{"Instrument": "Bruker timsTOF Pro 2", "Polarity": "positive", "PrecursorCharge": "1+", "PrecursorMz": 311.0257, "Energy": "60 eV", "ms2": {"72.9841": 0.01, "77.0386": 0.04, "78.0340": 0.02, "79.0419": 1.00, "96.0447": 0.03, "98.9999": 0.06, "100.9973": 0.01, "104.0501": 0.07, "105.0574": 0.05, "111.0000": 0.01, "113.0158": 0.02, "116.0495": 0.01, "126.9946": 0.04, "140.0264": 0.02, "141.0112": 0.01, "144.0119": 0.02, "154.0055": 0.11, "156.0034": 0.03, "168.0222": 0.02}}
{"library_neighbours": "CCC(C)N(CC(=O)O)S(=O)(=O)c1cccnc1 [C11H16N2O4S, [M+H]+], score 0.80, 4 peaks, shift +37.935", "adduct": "[M+H]+", "formula": "C13H11ClN2O3S", "fragments": "154.0055 C7H5ClNO+, 104.0501 C7H6N+, 79.0419 C5H5N+", "smiles": "O=S(=O)(c1cccnc1)N1CCOc2ccc(Cl)cc21"}
